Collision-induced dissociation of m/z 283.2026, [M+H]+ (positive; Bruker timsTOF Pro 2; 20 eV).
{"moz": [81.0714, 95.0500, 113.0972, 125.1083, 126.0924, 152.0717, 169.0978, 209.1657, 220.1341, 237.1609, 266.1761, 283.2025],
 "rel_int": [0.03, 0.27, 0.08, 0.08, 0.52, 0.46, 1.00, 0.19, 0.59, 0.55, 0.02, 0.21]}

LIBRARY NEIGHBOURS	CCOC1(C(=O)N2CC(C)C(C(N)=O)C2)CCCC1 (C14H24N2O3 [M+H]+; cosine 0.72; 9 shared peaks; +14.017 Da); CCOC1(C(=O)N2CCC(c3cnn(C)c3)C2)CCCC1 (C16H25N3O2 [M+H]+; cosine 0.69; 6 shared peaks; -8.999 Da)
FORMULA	C15H26N2O3
NAME	3-(1-ethoxycyclopentaneamido)cyclohexane-1-carboxamide
SMILES	CCOC1(C(=O)NC2CCCC(C(N)=O)C2)CCCC1
